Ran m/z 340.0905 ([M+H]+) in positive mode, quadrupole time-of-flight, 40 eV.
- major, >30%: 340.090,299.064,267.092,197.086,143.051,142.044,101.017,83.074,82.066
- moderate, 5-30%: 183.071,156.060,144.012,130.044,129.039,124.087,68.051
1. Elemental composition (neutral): C13H17N5O2S2
2. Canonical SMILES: Cc1nsc(N2CCCN(S(=O)(=O)c3cccnc3)CC2)n1
